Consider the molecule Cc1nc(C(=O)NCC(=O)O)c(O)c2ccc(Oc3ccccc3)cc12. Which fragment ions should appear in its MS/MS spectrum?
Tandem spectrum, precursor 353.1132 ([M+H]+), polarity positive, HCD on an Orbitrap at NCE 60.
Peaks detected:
strong (>30%): 195.080 222.091 [C15H12NO+]
medium (5-30%): 65.038 [C5H5+] 116.049 129.057 [C9H7N+] 167.085 181.064 194.096 [C14H12N+] 207.080 250.086 [C16H12NO2+]
weak (<5%): 93.033 [C6H5O+] 111.044 152.062 178.077 179.085 234.091 [C16H12NO+]
